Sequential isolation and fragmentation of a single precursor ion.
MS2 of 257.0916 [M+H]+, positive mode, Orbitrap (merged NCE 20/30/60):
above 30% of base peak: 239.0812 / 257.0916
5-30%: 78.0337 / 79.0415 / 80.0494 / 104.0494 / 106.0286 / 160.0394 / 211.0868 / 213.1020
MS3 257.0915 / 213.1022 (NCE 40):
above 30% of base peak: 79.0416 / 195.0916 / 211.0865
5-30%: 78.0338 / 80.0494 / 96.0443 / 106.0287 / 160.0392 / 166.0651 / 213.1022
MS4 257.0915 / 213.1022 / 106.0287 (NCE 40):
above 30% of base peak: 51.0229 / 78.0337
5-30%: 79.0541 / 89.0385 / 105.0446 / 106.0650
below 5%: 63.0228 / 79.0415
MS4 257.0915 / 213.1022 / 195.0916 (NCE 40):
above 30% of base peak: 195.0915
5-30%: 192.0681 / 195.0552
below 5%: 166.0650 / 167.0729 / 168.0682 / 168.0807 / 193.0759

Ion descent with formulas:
C14H13N2O3+, minus CO2 gives C13H13N2O+, minus C7H9N gives C6H4NO+
C14H13N2O3+, minus CO2 gives C13H13N2O+, minus H2O gives C13H11N2+
1. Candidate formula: C14H12N2O3
2. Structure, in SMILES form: c1(C(=O)O)cccc(C)c1NC(=O)c1ccncc1
3. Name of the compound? 3-methyl-2-(pyridine-4-amido)benzoic acid
